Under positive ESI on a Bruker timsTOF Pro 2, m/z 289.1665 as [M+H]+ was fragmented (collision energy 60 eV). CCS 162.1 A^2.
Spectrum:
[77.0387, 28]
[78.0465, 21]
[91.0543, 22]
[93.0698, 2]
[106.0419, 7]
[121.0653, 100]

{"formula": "C15H20N4O2", "smiles": "COc1ccc(CNC(=O)NCCCn2ccnc2)cc1"}
